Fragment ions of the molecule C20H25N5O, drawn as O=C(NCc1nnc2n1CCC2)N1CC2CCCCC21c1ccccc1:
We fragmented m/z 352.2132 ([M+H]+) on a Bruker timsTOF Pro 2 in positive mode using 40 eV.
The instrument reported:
165.0780|999 [C7H9N4O+] 139.0986|354 [C6H11N4+] 129.0704|29 [C10H9+] 122.0718|843 [C6H8N3+] 110.0717|152 [C5H8N3+] 91.0543|29 [C7H7+]
CCS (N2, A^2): 183.4
